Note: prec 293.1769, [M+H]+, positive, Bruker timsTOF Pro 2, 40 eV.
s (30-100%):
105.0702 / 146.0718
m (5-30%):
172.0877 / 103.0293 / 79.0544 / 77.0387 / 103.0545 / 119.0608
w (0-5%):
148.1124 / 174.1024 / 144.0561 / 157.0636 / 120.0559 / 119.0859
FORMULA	C18H20N4
SMILES	N#Cc1ccnc(N2CCN(CCc3ccccc3)CC2)c1
